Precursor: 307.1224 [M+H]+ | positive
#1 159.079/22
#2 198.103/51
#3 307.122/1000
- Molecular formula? C14H18N4O2S
- Report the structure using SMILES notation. c1cccc2nc(N3CCC(N(C)S(C)(=O)=O)C3)cnc12
- Identify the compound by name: N-methyl-N-[1-(quinoxalin-2-yl)pyrrolidin-3-yl]methanesulfonamide
- MS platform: Orbitrap ID-X
- Energy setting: NCE 20
